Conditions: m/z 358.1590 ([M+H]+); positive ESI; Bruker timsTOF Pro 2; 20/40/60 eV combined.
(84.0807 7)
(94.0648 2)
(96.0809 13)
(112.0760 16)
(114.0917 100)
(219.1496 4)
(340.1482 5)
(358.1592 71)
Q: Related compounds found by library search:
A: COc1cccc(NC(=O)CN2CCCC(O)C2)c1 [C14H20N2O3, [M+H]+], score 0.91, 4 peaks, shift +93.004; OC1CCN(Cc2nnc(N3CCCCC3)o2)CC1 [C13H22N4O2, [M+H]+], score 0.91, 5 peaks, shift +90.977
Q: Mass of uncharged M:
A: 357.1511
Q: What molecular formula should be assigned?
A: C19H23N3O2S
Q: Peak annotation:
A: 114.0917 C6H12NO+, 112.0760 C6H10NO+, 96.0809 C6H10N+
Q: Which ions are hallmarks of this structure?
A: 84.0807 = tetrahydropyridinium (piperidine type)
Q: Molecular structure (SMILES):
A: O=C(CN1CCCC(O)C1)Nc1cccc(CSc2ccccn2)c1
Q: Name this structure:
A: 2-(3-hydroxypiperidin-1-yl)-N-{3-[(pyridin-2-ylsulfanyl)methyl]phenyl}acetamide
